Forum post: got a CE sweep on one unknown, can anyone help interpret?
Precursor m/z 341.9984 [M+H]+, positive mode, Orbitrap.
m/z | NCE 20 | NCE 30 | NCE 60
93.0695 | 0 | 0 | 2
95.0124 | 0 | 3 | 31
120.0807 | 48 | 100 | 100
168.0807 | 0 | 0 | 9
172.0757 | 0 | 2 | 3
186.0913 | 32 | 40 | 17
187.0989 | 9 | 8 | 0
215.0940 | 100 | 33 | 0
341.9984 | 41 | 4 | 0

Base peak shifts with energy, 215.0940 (C13H13NO2+) first, then 120.0807 (C8H10N+) at the top of the ramp.
Q: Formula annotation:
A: C13H12INO2
Q: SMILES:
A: Cc1cc(NC(=O)c2ccco2)c(C)cc1I
Q: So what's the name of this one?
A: N-(4-iodo-2,5-dimethylphenyl)-2-furamide
